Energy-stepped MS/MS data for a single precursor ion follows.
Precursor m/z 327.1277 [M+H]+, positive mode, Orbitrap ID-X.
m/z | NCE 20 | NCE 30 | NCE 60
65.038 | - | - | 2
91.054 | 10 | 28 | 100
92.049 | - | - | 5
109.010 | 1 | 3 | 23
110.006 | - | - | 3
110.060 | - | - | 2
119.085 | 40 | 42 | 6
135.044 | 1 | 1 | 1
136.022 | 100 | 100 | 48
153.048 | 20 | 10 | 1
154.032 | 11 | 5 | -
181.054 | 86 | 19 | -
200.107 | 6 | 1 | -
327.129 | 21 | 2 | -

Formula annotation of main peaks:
181.054 C7H9N4S+; 119.085 C9H11+; 91.054 C7H7+
Neutral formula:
C17H18N4OS
Inferred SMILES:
CCC(C(=O)NCc1cn(-c2cccs2)nn1)c1ccccc1
